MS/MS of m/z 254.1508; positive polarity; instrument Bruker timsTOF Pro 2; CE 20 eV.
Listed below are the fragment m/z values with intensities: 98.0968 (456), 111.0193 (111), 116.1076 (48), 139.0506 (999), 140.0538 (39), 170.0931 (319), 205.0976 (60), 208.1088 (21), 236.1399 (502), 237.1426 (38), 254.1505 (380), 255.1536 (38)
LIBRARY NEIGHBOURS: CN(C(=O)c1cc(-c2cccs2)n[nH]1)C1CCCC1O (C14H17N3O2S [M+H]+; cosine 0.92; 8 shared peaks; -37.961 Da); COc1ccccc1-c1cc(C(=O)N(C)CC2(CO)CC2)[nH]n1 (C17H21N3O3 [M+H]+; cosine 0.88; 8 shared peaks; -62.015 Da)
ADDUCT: [M+H]+
FORMULA: C12H19N3O3
NEUTRAL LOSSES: H2O (water) to 236.1399
RDBE: 5
SMILES: CCOc1cc(C(=O)N(C)C2CCCC2O)n[nH]1
